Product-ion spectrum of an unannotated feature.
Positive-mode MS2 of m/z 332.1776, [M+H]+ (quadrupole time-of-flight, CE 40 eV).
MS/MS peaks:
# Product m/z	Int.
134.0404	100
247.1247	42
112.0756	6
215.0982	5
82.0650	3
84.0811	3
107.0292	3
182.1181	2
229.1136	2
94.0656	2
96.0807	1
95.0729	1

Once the [M+H]+ adduct is accounted for, M = 332.1776 - 1.0073 = 331.1703 Da.
36 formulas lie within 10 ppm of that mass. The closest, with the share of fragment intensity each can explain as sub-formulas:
C11H22FN9S +0.1 ppm, 96%
C18H22FN3O2 +2.2 ppm, 100%
C10H21N9O4 -4.0 ppm, 98%
C11H19F2N9O +6.8 ppm, 100%
C13H25N5O3S +7.6 ppm, 100%
Fragment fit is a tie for C18H22FN3O2 and C11H19F2N9O. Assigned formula C18H22FN3O2 (+2.2 ppm, RDBE 9).
Interpreting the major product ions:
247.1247 C14H16FN2O+, loss of C4H7NO
215.0982 C13H12FN2+, loss of C5H11NO2
134.0404 C8H5FN+, loss of C10H18N2O2
112.0756 C6H10NO+, loss of C12H13FN2O
82.0650 C5H8N+, loss of C13H15FN2O2
It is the C18H22FN3O2 compound drawn as N#Cc1cc(CN2CCC(C(O)C(=O)NC3CC3)CC2)ccc1F.
